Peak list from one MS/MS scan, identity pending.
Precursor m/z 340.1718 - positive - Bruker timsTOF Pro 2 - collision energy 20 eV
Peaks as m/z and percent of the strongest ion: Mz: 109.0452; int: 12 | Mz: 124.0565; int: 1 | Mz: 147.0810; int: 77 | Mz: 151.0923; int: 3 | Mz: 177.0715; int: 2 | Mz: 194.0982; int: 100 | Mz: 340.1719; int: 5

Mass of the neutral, [M+H]+ basis: 340.1718 - 1.0073 = 339.1645 Da
34 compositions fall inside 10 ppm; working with C21H22FNO2 (+3.1 ppm; RDBE 11).
Product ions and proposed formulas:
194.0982 C11H13FNO+, loss of C10H10O
151.0923 C10H12F+, loss of C11H11NO2
147.0810 C10H11O+, loss of C11H12FNO
109.0452 C7H6F+, loss of C14H17NO2; fluorobenzyl
Matched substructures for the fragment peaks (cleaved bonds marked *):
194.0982 *NC(=O)C1(Cc2ccccc2F)CC1
151.0923 *C1(Cc2ccccc2F)CC1
147.0810 *C1CCc2c(OC)cccc21
109.0452 *Cc1ccccc1F
Our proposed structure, COc1cccc2c1CCC2NC(=O)C1(Cc2ccccc2F)CC1, matches the formula C21H22FNO2.
